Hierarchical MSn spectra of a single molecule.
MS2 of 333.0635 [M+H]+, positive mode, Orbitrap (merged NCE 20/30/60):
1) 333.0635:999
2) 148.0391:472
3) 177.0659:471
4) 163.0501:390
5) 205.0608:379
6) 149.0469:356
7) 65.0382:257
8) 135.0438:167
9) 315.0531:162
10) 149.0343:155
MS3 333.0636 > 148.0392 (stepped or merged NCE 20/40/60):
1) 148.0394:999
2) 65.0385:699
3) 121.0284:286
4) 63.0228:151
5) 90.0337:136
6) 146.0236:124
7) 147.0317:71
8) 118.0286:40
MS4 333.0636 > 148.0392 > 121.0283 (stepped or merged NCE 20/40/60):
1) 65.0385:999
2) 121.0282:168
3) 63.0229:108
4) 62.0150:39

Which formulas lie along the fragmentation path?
C16H14ClN2O4+ -(C8H8ClNO2)-> C8H6NO2+ -(CHN)-> C7H5O2+
1. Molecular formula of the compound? C16H13ClN2O4
2. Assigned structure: O=C(COc1cccc(Cl)c1)NN=Cc1ccc2c(c1)OCO2
